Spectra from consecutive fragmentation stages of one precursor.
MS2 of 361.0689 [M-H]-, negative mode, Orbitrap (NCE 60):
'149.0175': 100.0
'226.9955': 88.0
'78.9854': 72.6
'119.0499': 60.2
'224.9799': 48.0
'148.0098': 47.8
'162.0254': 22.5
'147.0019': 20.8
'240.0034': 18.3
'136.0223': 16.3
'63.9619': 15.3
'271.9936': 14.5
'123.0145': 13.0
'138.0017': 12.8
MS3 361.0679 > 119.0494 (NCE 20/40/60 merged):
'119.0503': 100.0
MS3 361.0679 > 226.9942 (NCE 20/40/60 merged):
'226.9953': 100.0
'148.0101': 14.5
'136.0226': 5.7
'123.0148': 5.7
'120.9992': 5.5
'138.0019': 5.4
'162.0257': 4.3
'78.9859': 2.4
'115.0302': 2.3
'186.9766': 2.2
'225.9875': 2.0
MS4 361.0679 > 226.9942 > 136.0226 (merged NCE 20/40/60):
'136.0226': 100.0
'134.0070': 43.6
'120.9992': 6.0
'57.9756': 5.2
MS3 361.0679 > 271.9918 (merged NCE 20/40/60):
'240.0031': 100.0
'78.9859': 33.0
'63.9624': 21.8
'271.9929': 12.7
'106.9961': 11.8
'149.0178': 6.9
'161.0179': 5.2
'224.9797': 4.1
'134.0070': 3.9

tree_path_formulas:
C17H17N2O3S2- -(C9H10N2O2S2)-> C8H7O-
C17H17N2O3S2- -(C9H10O)-> C8H7N2O2S2- -(CHNO2S)-> C7H6NS-
Q: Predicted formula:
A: C17H18N2O3S2
Q: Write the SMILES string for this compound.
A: COc1ccc(CCNc2nc3c(S(C)(=O)=O)cccc3s2)cc1
